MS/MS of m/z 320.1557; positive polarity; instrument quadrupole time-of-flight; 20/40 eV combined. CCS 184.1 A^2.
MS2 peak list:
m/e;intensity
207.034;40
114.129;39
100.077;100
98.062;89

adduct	[M+H-H2O]+
candidate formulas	C13H28N3O3PS (+0.3 ppm), C12H24FN5O3S (+1.8 ppm), C15H23N5O2S (+5.2 ppm), C12H19N9O3 (-6.2 ppm); 37 CHNOPSFCl formulas within 10 ppm
formula	C15H23N5O2S
groups	alcohol, urea, thiophene
smiles	CC(C)N(CC(C)(C)O)C(=O)NCc1nc(-c2cccs2)n[nH]1
name	3-(2-hydroxy-2-methylpropyl)-3-(propan-2-yl)-1-{[3-(thiophen-2-yl)-1H-1,2,4-triazol-5-yl]methyl}urea
